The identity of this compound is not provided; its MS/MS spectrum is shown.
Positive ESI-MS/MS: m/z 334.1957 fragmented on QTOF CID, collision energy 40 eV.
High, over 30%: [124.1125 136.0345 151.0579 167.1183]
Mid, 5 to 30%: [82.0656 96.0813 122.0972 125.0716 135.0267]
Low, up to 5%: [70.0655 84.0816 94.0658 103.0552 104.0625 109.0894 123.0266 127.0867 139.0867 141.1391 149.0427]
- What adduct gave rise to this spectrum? [M+H]+
- What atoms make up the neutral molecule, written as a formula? C18H27N3OS
- Which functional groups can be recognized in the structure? tertiary amine; urea; thioether; benzene ring; piperidine
- Output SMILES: C=CCN1CCC(NC(=O)NC(C)c2ccccc2SC)CC1
- Name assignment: 3-[(1R)-1-[2-(methylsulfanyl)phenyl]ethyl]-1-[1-(prop-2-en-1-yl)piperidin-4-yl]urea
